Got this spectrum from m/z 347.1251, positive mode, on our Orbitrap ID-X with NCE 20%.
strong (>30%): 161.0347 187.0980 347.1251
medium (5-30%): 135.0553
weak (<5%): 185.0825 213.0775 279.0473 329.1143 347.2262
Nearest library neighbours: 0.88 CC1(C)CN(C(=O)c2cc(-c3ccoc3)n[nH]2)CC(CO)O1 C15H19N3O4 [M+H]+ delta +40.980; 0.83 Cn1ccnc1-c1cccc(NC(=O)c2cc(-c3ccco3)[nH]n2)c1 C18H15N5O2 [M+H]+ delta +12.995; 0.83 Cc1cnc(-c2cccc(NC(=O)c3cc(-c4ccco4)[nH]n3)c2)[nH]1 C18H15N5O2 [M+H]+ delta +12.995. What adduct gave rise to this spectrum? [M+H]+. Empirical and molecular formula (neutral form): C18H14N6O2. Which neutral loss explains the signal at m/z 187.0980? C8H4N2O2. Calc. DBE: 15. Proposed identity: 5-(furan-2-yl)-N-{4-[(pyrimidin-2-yl)amino]phenyl}-1H-pyrazole-4-carboxamide. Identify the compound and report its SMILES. O=C(Nc1ccc(Nc2ncccn2)cc1)c1cn[nH]c1-c1ccco1.
